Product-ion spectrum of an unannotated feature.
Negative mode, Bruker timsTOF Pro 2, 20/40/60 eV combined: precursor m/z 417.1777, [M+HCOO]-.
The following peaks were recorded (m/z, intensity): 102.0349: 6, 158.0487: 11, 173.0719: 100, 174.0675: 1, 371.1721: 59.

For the [M+HCOO]- case the neutral comes to 417.1777 - 44.9982 = 372.1795 Da.
Taking C19H24N4O4 from the 71 candidates at 10 ppm (-0.7 ppm error, RDBE 10).
My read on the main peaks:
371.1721 C19H23N4O4-, loss of formic acid from the adduct (CH2O2)
173.0719 C10H9N2O-, loss of C10H16N2O5
158.0487 C9H6N2O-, loss of C11H19N2O5
Product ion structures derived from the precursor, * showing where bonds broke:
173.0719 *Cc1nn(C)c(=O)c2ccccc12
158.0487 *c1nn(C)c(=O)c2ccccc12
Spectrum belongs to ethyl 4-[2-(3-methyl-4-oxo-3,4-dihydrophthalazin-1-yl)acetamido]piperidine-1-carboxylate (C19H24N4O4); structure given as O=C(Cc1nn(C)c(=O)c2ccccc12)NC1CCN(C(=O)OCC)CC1.
